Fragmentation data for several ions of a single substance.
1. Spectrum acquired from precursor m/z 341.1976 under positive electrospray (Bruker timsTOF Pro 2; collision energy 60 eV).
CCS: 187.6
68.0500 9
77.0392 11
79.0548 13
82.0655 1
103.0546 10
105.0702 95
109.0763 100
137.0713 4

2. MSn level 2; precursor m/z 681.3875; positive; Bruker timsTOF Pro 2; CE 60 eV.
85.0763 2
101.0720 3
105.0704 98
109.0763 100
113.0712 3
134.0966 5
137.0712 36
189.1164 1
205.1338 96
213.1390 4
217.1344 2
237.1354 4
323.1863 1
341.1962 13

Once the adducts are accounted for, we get 340.1903 from 341.1976 as [M+H]+, 340.1901 from 681.3875 as [2M+H]+.
{"formula": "C19H24N4O2", "fragments": "from the [M+H]+ precursor, 109.0763 C6H9N2+, 105.0702 C8H9+, 103.0546 C8H7+, 79.0548 C6H7+, 77.0392 C6H5+", "name": "2-(3,5-dimethyl-1H-pyrazol-4-yl)-N-{1-[(4-methylphenyl)methyl]-2-oxopyrrolidin-3-yl}acetamide", "smiles": "Cc1ccc(CN2CCC(NC(=O)Cc3c(C)n[nH]c3C)C2=O)cc1"}
